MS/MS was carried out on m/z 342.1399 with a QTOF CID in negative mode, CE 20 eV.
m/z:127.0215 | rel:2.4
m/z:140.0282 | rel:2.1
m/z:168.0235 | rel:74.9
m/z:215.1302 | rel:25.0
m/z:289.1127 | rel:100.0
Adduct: [M-H]-
Neutral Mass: 343.1467
Candidate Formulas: C17H21N5OS (+1.4 ppm), C12H25NO10 (-2.0 ppm), C9H25N7O3S2 (+3.3 ppm), C9H20ClF2N9O (+7.1 ppm), C14H31ClNO2PS (-8.7 ppm); 50 CHNOPSFCl formulas within 10 ppm
Formula: C17H21N5OS
Smiles: CCc1nnc(SCC(=O)N(CCC#N)c2cc(C)cc(C)c2)[nH]1
Name: N-(2-cyanoethyl)-N-(3,5-dimethylphenyl)-2-[(5-ethyl-4H-1,2,4-triazol-3-yl)sulfanyl]acetamide
